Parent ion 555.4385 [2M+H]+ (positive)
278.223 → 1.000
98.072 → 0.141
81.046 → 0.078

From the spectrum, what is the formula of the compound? C16H27N3O. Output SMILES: CC(C)(C)C1CCC(CC(=O)NCc2ncc[nH]2)CC1. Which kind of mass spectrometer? Bruker timsTOF Pro 2. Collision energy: 20/40/60 eV combined. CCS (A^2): 248.5.
